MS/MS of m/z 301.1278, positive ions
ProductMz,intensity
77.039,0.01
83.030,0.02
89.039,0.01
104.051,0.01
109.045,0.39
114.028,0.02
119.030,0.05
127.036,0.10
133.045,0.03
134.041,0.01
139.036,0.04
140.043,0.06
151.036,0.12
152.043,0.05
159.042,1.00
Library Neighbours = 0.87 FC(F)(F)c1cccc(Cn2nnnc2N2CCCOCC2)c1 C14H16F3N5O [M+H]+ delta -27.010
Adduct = [M+H]+
Neutral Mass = 300.1198
Formula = C13H15F3N4O
Groups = alcohol, benzene ring, trifluoromethyl
Smiles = CCC(O)Cn1nnc(Cc2ccc(C(F)(F)F)cc2)n1
Instrument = Bruker timsTOF Pro 2
Collision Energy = 60 eV
Ccs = 170.4
